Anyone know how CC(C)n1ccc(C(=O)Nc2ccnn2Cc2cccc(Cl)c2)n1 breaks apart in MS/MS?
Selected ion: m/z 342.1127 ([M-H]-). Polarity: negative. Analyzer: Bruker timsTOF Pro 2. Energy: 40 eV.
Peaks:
moz <- c(64.008, 65.014, 67.030, 82.066, 107.013, 108.020, 109.077, 135.030, 162.013, 173.085, 175.050, 177.077, 202.074, 204.031, 205.017, 217.097, 232.029, 282.054, 300.065, 342.113)
height <- c(2, 4, 51, 33, 7, 13, 2, 4, 4, 3, 12, 5, 5, 3, 6, 3, 77, 4, 100, 57)
label <- c(NA, "C3HN2-", "C3H3N2-", NA, NA, "C4H2N3O-", "C6H9N2-", NA, NA, NA, "C7H5N5O-", NA, "C9H8N5O-", NA, NA, "C10H11N5O-", "C11H7ClN3O-", "C14H9ClN5-", "C14H11ClN5O-", "C17H17ClN5O-")
CCS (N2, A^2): 182.5
